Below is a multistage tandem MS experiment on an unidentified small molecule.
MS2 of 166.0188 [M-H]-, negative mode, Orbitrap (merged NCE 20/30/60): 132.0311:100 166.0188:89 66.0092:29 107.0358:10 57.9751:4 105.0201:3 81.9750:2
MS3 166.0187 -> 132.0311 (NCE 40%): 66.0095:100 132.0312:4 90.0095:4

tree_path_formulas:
C5H4N5S- -(H2S)-> C5H2N5-
What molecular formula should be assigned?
C5H5N5S
Pathway, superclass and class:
Alkaloids > Pseudoalkaloids
Structure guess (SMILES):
Nc1nc(S)c2[nH]cnc2n1
Which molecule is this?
6-Thioguanine
In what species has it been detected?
Paris polyphylla
